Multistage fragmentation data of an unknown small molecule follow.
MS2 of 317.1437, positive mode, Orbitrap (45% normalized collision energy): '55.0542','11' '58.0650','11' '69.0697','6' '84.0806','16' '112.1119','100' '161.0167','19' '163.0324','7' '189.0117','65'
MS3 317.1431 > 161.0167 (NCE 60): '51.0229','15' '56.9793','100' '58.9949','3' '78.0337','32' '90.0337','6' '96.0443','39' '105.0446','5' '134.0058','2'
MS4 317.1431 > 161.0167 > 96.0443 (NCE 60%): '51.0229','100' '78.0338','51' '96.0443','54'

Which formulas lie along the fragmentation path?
C16H21N4OS+ -(C8H16N2O)-> C8H5N2S+
Q: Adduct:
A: [M+H]+
Q: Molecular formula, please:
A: C16H20N4OS
Q: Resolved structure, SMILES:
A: CCN1CCC(NC(=O)c2cnc(-c3ccccn3)s2)CC1
